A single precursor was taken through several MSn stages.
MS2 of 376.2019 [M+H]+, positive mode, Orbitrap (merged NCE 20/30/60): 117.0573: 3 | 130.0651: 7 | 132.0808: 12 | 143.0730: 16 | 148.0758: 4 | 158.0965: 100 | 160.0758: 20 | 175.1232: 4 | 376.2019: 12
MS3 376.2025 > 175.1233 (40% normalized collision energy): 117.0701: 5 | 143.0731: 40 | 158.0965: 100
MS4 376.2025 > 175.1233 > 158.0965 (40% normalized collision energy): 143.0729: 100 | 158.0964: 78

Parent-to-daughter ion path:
C23H26N3O2+ -(C12H11NO2)-> C11H15N2+ -(H3N)-> C11H12N+
1. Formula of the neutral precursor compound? C23H25N3O2
2. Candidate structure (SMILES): COc1cccc2ccn(CCC(=O)NCCc3cn(C)c4ccccc34)c12
